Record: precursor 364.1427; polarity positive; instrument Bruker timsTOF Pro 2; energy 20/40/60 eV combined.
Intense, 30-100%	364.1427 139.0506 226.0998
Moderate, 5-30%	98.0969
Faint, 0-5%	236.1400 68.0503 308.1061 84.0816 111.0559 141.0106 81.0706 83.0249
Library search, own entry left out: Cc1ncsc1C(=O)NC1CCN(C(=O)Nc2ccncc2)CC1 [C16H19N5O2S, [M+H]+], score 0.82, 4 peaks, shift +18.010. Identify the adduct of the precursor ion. [M+H]+. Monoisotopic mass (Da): 363.1350. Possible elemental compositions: C18H22ClN3O3 (+1.3 ppm), C11H27ClFN5OS2 (+6.8 ppm), C15H21F3N3O2P (+8.5 ppm), C14H23F5NO2P (-8.9 ppm), C22H22NO2P (-9.3 ppm); 89 CHNOPSFCl formulas within 10 ppm. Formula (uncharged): C18H22ClN3O3. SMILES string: Cc1noc(CCC(=O)N2CCCC(COc3ccccc3Cl)C2)n1.
